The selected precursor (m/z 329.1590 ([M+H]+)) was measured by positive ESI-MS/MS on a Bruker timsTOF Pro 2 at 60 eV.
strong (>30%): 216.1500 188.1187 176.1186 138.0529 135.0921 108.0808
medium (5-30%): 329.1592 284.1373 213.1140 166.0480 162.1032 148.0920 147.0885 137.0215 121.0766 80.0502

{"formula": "C15H19F3N4O", "smiles": "Cc1nc2c(c(N3CC(C(N)=O)C(C(F)(F)F)C3)n1)CCCC2"}
